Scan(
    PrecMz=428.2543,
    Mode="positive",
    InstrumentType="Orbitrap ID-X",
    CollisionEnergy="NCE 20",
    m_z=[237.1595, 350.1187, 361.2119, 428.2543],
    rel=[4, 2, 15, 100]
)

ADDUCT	[M+H]+
FORMULA	C24H33N3O4
FRAGMENTS	361.2119 C20H29N2O4+; 237.1595 C13H21N2O2+
SMILES	COc1ccccc1OCCN1CCN(C(=O)CC2(n3cccc3)CCOCC2)CC1
NAME	EiM08-39186
